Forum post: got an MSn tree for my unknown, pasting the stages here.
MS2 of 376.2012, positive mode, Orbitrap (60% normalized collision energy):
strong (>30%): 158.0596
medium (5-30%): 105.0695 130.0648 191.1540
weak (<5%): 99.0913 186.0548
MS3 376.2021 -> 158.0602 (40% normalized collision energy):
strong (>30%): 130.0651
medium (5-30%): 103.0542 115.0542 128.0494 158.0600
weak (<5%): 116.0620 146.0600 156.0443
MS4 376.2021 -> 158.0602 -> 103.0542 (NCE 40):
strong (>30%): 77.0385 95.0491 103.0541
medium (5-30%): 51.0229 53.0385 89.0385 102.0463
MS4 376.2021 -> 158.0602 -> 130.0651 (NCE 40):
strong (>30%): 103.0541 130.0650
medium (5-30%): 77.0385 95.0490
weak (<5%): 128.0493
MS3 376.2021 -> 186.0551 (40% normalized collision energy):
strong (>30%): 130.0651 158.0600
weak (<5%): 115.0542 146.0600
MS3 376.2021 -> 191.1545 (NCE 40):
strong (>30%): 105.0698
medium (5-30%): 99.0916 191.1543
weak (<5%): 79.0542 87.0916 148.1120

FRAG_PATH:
C23H26N3O2+ -(C13H18N2O)-> C10H8NO+ -(C2HNO)-> C8H7+
C23H26N3O2+ -(C13H18N2O)-> C10H8NO+ -(CO)-> C9H8N+
C23H26N3O2+ -(C12H18N2)-> C11H8NO2+
C23H26N3O2+ -(C11H7NO2)-> C12H19N2+
{"adduct": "[M+H]+", "formula": "C23H25N3O2", "smiles": "O=C(Cc1cc2ccccc2[nH]c1=O)N1CCN(CCc2ccccc2)CC1"}
